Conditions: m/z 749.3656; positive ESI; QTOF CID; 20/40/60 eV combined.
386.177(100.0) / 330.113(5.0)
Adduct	[2M+Na]+
Formula	C18H23F2N5O
Smiles	CC(C)(C)n1cc(C(=O)N2CCCN(c3ccc(F)c(F)c3)CC2)nn1
